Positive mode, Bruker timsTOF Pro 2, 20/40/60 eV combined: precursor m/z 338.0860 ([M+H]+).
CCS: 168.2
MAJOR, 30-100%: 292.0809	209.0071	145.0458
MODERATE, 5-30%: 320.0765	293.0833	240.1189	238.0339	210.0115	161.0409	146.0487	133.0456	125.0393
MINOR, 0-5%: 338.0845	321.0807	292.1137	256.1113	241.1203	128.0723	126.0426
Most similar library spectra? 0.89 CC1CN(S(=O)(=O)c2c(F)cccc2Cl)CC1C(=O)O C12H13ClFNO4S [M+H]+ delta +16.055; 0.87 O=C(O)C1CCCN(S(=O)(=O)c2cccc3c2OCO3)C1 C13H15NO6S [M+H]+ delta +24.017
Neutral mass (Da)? 337.0784
What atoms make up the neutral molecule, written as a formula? C16H16FNO4S
For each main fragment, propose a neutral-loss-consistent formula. 320.0765 C16H15FNO3S+, 292.0809 C15H15FNO2S+, 238.0339 C11H9FNO2S+, 209.0071 C10H6FO2S+, 145.0458 C10H6F+
rdbe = 9
Deduced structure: O=S(=O)(c1ccc2ccccc2c1F)N1CCCC(C(=O)O)C1
